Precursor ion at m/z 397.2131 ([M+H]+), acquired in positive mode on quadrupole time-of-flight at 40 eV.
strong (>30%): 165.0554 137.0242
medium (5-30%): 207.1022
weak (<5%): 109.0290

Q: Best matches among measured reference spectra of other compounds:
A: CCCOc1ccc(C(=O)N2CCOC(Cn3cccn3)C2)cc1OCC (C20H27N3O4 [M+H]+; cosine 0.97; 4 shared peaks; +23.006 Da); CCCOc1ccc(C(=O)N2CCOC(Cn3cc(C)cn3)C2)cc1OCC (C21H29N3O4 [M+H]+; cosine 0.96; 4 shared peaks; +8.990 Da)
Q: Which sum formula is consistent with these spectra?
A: C23H28N2O4
Q: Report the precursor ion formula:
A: C23H29N2O4+
Q: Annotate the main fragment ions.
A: 207.1022 C12H15O3+, 165.0554 C9H9O3+
Q: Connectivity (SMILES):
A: CCCOc1ccc(C(=O)N2CCCN(C(C)=O)c3ccccc32)cc1OCC
